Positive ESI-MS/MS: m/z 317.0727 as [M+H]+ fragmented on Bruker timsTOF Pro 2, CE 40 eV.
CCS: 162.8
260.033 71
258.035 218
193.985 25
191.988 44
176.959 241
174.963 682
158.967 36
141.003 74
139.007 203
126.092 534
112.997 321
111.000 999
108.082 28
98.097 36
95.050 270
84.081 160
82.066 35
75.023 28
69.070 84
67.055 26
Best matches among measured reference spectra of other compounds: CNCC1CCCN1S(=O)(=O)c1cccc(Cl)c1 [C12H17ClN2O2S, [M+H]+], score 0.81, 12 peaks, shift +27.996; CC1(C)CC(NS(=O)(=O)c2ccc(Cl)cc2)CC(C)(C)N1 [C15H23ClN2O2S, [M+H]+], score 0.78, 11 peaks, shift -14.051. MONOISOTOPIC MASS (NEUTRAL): 316.0648. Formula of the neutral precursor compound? C13H17ClN2O3S. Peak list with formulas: 174.963 C6H4ClO2S+; 126.092 C7H12NO+; 95.050 C6H7O+. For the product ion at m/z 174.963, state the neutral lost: C7H14N2O. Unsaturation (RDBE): 6. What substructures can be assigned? amide; sulfonamide; benzene ring; aryl chloride. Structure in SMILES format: CNC(=O)C1(NS(=O)(=O)c2ccccc2Cl)CCCC1. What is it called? 1-(2-chlorobenzenesulfonamido)-N-methylcyclopentane-1-carboxamide.
